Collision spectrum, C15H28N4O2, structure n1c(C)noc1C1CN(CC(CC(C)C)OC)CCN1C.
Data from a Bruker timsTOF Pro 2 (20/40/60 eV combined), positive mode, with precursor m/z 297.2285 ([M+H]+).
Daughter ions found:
213.197	999	C12H25N2O+
98.085	328	C5H10N2+
97.077	138	C5H9N2+
297.229	104	C15H29N4O2+
181.171	84	C11H21N2+
124.101	53	C7H12N2+
83.062	39	C4H7N2+
CCS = 170.7
